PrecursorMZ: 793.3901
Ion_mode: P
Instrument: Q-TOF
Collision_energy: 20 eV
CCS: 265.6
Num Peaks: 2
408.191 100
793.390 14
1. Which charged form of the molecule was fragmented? [2M+Na]+
2. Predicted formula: C21H27N3O4
